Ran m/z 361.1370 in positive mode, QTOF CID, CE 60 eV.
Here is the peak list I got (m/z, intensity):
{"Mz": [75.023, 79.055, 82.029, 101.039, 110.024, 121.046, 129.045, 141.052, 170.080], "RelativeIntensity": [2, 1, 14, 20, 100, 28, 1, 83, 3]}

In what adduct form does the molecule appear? [M+H]+. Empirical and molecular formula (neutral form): C19H18F2N2O3. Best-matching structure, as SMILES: O=C(CN1C(=O)C2C3C=CC(C3)C2C1=O)NCCc1c(F)cccc1F.
